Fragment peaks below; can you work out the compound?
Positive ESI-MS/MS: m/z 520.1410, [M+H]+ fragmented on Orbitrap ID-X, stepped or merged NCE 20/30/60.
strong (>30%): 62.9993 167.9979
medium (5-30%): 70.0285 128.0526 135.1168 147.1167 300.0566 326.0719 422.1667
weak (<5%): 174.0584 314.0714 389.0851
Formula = C23H32Cl2NO6P
Name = Estramustine phosphate
Smiles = CC12CCC3c4ccc(OC(=O)N(CCCl)CCCl)cc4CCC3C1CCC2OP(=O)(O)O
